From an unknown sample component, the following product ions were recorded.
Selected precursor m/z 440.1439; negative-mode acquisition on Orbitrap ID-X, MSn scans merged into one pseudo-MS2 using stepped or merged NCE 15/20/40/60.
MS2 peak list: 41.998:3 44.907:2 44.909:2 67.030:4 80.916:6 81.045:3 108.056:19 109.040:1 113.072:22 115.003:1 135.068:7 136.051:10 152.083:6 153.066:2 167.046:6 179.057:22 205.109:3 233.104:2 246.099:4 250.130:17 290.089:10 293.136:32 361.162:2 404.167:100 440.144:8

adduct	[M+Cl]-
formula	C17H23N7O5
groups	amide, imide, urea, pyrrolidine, imidazole
smiles	C1(=O)CC(C(=O)NC(Cc2cnc[nH]2)C(=O)N2CCCC2C(N)=O)NC(=O)N1C
name	Taltirelin
